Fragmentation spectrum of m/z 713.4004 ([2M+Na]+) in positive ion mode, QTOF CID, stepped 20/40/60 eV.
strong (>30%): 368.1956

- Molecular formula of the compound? C19H27N3O3
- Peak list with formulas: 368.1956 C19H27N3NaO3+
